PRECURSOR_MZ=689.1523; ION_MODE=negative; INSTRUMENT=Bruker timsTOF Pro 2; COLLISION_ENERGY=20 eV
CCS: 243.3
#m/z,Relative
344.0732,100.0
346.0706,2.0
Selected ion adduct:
[2M-H]-
Monoisotopic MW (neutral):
345.0802
Molecular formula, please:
C15H20ClNO4S
Hydrogen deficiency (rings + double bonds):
6
